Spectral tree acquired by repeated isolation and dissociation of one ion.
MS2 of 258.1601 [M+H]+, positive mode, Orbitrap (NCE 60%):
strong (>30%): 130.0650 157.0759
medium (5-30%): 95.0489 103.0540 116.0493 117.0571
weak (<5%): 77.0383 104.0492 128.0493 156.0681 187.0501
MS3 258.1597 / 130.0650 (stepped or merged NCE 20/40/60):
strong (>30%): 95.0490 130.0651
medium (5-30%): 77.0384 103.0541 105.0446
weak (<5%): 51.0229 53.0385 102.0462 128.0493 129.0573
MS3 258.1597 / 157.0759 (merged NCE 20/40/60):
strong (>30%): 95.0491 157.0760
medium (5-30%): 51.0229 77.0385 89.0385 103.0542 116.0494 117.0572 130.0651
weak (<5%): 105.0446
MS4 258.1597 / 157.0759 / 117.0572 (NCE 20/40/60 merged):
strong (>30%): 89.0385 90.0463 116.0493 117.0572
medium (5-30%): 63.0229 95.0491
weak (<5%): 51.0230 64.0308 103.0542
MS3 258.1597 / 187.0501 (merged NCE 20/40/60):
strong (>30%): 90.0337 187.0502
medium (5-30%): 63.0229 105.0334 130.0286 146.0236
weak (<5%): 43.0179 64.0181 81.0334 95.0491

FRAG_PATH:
C15H20N3O+, minus C5H11NO gives C10H9N2+, minus C2H2N gives C8H7N+
Question: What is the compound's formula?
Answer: C15H19N3O
Question: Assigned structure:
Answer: OC1CCN(Cc2ccn(-c3ccccc3)n2)CC1
